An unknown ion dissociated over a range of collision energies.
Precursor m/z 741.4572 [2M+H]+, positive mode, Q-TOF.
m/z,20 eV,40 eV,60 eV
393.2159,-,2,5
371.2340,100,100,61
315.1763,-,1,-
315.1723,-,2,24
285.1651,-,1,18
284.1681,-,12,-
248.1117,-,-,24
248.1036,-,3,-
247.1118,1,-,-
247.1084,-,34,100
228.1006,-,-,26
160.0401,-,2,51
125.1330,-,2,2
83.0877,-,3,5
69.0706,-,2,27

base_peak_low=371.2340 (C22H31N2O3+); base_peak_high=247.1084 (C13H15N2O3+)
Q: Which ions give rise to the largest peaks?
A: 371.2340 C22H31N2O3+, 315.1723 C18H23N2O3+, 247.1084 C13H15N2O3+, 228.1006 C14H14NO2+, 160.0401 C9H6NO2+, 69.0706 C5H9+
Q: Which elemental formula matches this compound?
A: C22H30N2O3
Q: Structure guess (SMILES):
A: C(=O)(c1cccc(NC(=O)C2C(C=C(C)C)C2(C)C)c1C)N1CCOCC1
Q: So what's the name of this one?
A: 2,2-dimethyl-N-[2-methyl-3-(morpholine-4-carbonyl)phenyl]-3-(2-methylprop-1-en-1-yl)cyclopropane-1-carboxamide
